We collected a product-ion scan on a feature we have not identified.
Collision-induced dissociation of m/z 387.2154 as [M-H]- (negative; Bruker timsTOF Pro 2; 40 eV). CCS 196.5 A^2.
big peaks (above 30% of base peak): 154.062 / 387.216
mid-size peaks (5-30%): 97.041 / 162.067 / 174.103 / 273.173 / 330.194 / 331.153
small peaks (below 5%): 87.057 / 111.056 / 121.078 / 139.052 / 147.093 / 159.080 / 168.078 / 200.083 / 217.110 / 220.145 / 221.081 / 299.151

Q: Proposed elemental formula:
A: C19H28N6O3
Q: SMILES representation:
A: C1(c2cnn(C)c2)C(CNc2cc(=O)n(C)c(=O)n2C)CC(=O)N1C(C)(C)C
